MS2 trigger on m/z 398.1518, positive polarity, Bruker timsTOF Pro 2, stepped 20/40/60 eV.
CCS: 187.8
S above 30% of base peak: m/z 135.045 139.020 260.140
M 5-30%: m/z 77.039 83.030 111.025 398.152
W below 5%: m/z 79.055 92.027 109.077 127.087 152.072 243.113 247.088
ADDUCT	[M+H]+
NEUTRAL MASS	397.1438
FORMULA	C21H20FN3O4
DIAGNOSTIC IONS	77.039 = phenyl
GROUPS	amide; phenol; methoxy; benzene ring; piperidine; aryl fluoride
NAME	3-fluoro-4-{4-[5-(2-methoxyphenyl)-1,2,4-oxadiazol-3-yl]piperidine-1-carbonyl}phenol
SMILES	COc1ccccc1-c1nc(C2CCN(C(=O)c3ccc(O)cc3F)CC2)no1
